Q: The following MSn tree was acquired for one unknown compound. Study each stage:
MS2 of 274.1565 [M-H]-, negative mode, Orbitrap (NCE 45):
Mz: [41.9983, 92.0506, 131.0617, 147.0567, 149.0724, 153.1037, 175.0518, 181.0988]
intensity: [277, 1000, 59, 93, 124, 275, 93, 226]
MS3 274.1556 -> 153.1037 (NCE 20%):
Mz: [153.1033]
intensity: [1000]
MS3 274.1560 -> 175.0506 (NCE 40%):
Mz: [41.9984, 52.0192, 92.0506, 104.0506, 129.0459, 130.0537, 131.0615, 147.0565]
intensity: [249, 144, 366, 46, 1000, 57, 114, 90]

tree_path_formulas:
C15H20N3O2- -(C7H7NO)-> C8H13N2O-
C15H20N3O2- -(C6H13N)-> C9H7N2O2-
FORMULA: C15H21N3O2
SMILES: C1CCCCC1NC(=O)CNC(=O)c1cccnc1C
